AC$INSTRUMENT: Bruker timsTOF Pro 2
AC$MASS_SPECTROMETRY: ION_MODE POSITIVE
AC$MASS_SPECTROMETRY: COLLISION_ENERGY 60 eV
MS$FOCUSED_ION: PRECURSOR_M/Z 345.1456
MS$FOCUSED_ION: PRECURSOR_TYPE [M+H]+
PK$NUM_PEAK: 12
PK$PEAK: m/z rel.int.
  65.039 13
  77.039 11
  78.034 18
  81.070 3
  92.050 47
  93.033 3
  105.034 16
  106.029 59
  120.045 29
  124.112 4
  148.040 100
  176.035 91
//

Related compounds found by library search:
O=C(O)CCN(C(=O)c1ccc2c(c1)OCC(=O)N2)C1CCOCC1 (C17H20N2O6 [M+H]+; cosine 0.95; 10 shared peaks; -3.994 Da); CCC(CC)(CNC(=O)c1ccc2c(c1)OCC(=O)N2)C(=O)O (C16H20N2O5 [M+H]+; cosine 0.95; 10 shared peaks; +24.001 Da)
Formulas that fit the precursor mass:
C18H20N2O5 (+3.2 ppm), C10H25ClN6O3S (-4.1 ppm), C18H21ClN4O (-6.0 ppm); 67 CHNOPSFCl formulas within 10 ppm
MolecularFormula:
C18H20N2O5
What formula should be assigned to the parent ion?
C18H21N2O5+
What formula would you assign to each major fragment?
176.035 C9H6NO3+; 148.040 C8H6NO2+; 106.029 C6H4NO+
Elucidated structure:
O=C1COc2cc(C(=O)N3C(C(=O)O)CC4CCCCC43)ccc2N1
